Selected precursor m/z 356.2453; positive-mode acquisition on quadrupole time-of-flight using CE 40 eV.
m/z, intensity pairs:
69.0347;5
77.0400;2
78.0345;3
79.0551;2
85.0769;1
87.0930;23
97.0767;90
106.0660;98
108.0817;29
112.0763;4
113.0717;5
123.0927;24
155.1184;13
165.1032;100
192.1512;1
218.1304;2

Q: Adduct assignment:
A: [M+H]+
Q: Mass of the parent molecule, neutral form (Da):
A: 355.2372
Q: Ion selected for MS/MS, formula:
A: C20H30N5O+
Q: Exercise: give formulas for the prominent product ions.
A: 165.1032 C9H13N2O+, 155.1184 C8H15N2O+, 123.0927 C7H11N2+, 108.0817 C7H10N+, 106.0660 C7H8N+, 97.0767 C5H9N2+, 87.0930 C4H11N2+, 69.0347 C4H5O+
Q: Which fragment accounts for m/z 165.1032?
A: C9H13N2O+
Q: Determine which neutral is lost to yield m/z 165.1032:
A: C11H17N3
Q: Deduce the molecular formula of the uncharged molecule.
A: C20H29N5O
Q: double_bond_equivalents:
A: 9
Q: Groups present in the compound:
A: amide; tertiary amine; pyridine; piperazine; pyrazole
Q: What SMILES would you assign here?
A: Cc1cc(C)n(C(C)CC(=O)N2CCN(C(C)c3cccnc3)CC2)n1
